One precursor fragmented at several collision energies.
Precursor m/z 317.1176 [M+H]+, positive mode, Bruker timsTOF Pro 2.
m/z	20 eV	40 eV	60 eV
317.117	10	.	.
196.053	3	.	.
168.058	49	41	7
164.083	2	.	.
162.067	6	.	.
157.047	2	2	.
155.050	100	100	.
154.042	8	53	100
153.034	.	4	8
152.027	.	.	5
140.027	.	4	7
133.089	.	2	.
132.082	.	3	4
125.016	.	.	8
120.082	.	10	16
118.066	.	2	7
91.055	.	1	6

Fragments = 168.058 C9H11ClN+; 154.042 C8H9ClN+; 120.082 C8H10N+
Formula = C16H17ClN4O
Smiles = Cc1ccc(N(C)Cc2cc(-c3cnn(C)c3)no2)cc1Cl
Name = 3-chloro-N,4-dimethyl-N-{[3-(1-methyl-1H-pyrazol-4-yl)-1,2-oxazol-5-yl]methyl}aniline
